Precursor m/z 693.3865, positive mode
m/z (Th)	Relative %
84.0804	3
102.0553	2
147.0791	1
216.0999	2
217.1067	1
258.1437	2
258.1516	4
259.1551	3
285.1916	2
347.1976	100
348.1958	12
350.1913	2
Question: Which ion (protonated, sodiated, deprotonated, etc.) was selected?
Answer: [2M+H]+
Question: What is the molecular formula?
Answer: C19H26N2O4
Question: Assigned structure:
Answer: Cc1cc2c(cc1C)C(C(=O)N1CCC(N(C)CC(=O)O)CC1)CO2
Question: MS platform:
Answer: Bruker timsTOF Pro 2
Question: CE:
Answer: 40 eV
Question: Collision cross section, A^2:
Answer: 250.3
